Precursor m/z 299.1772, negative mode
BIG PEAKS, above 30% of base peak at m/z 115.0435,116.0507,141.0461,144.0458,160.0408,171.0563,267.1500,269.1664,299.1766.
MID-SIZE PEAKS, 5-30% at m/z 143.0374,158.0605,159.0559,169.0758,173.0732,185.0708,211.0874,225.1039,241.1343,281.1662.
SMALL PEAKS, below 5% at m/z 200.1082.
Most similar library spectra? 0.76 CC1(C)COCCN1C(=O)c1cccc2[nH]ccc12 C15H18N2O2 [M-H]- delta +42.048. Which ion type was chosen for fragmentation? [M-H]-. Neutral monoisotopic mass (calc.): 300.1838. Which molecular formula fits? C18H24N2O2. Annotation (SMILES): [nH]1ccc2ccc(C(=O)N3CCCC3(CO)CC(C)C)cc12. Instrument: Bruker timsTOF Pro 2. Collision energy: 40 eV. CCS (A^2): 179.0.
